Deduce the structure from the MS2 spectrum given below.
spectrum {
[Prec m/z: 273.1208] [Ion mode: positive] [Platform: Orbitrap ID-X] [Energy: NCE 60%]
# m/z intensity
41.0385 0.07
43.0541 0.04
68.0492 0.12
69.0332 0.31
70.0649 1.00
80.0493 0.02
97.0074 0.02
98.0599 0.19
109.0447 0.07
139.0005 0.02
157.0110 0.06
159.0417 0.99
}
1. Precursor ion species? [M+H]+
2. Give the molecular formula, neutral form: C13H15F3N2O
3. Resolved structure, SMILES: O=C(NCc1cccc(C(F)(F)F)c1)C1CCNC1
